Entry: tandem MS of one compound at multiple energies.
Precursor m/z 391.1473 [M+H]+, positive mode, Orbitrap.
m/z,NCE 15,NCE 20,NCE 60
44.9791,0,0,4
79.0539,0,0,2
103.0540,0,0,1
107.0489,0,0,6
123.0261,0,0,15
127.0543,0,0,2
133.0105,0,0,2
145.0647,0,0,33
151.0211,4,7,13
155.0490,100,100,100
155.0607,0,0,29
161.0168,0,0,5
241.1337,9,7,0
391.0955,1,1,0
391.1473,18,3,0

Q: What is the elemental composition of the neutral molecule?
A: C23H22N2O2S
Q: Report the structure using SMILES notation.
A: O=C(c1cccc2ccccc12)N1CCN(C(=O)C2CC2c2cccs2)CC1
